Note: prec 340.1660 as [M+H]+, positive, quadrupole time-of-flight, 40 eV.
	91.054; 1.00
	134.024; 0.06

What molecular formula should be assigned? C19H21N3O3. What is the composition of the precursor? C19H22N3O3+. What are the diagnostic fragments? 91.054 = benzyl/tropylium. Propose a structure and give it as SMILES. Cc1oc(C#N)cc1C(=O)NCC1CC(O)CN1Cc1ccccc1. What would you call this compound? N-[(1-benzyl-4-hydroxypyrrolidin-2-yl)methyl]-5-cyano-2-methylfuran-3-carboxamide.
